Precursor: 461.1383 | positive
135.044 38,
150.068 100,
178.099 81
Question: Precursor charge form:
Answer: [M+H]+
Question: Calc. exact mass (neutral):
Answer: 460.1304
Question: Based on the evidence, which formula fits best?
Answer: C22H24N2O7S
Question: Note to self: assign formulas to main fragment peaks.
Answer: 178.099 C11H14O2+; 150.068 C9H10O2+; 135.044 C8H7O2+
Question: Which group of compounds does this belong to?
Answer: Isoindoles and derivatives / Isoindolines
Question: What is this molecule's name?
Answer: Apremilast
Question: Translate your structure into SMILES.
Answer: CCOc1cc(C(CS(C)(=O)=O)N2C(=O)c3cccc(NC(C)=O)c3C2=O)ccc1OC
Question: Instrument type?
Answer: Orbitrap ID-X
Question: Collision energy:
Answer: NCE 60
